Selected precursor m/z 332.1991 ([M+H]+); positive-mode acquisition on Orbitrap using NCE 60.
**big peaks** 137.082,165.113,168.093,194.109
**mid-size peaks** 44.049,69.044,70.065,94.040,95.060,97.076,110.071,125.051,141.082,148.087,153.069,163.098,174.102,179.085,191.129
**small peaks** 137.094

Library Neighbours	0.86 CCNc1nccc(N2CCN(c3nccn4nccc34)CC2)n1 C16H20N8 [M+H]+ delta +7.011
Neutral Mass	331.1921
Formula	C16H22FN7
Fragments	194.109 C10H13FN3+, 191.129 C10H15N4+, 168.093 C8H11FN3+, 165.113 C8H13N4+, 163.098 C8H11N4+, 137.082 C6H9N4+, 94.040 C4H4N3+, 44.049 C2H6N+
Smiles	CCNc1nccc(N2CCN(c3ncnc(CC)c3F)CC2)n1
